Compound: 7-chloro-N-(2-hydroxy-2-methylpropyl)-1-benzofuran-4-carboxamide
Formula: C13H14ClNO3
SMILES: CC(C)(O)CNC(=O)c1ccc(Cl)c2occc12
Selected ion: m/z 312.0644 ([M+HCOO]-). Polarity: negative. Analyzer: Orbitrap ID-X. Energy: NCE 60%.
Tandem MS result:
44.998,1000;
150.995,596;
41.998,156;
147.045,24;
180.022,24
